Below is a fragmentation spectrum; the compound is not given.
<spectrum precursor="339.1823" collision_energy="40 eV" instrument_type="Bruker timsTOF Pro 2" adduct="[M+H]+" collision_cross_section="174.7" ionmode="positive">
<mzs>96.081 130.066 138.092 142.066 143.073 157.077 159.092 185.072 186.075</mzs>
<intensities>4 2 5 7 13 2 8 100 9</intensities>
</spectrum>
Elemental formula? C19H22N4O2
Can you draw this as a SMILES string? o1nc(C)c(C(CC)NC(=O)NCc2ccc3ncccc3c2)c1C
